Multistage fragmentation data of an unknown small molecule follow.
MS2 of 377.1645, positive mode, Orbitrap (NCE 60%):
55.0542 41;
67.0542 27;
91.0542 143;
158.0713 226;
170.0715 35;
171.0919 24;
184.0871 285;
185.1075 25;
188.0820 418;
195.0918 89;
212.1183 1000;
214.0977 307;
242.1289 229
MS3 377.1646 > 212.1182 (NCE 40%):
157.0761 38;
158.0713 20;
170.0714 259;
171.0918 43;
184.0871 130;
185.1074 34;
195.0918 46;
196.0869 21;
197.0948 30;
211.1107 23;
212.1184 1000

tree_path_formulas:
C18H25N4O3S+ -(C5H11NO3S)-> C13H14N3+
1. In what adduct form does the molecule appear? [M+H]+
2. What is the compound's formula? C18H24N4O3S
3. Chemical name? N-(1-{3-cyano-5H,7H,8H-pyrano[4,3-b]pyridin-2-yl}piperidin-3-yl)-N-methylcyclopropanesulfonamide
4. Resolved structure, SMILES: c1(C#N)cc2c(nc1N1CCCC(N(C)S(=O)(=O)C3CC3)C1)CCOC2
